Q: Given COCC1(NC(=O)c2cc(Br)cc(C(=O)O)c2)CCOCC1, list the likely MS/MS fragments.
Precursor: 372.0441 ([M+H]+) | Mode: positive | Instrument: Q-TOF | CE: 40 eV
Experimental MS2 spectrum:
Major, 30-100%:
97.065 [C6H9O+], 226.934 [C8H4BrO3+], 243.961 [C8H7BrNO3+]
Moderate, 5-30%:
142.950, 156.966 [C6H6Br+], 182.945 [C7H4BrO+], 198.939 [C7H4BrO2+], 200.952, 340.018 [C14H15BrNO4+]
Minor, 0-5%:
67.055 [C5H7+], 77.038 [C6H5+], 79.055 [C6H7+]
CCS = 178.3
